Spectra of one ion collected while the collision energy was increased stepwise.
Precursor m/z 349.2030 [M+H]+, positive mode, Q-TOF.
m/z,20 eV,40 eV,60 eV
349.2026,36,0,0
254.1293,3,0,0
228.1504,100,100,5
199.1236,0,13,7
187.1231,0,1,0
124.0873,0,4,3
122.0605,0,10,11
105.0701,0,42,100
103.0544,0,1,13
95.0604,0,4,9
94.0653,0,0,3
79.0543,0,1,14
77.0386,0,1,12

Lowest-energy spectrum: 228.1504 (C14H18N3+) on top. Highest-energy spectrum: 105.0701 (C8H9+) on top.
FRAGMENTS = 228.1504 C14H18N3+, 199.1236 C13H15N2+, 122.0605 C7H8NO+, 105.0701 C8H9+, 103.0544 C8H7+, 79.0543 C6H7+, 77.0386 C6H5+
FORMULA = C21H24N4O
SMILES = Cc1cc(C)c(C(=O)N2CCc3c(ncn3CCc3ccccc3)C2)[nH]1
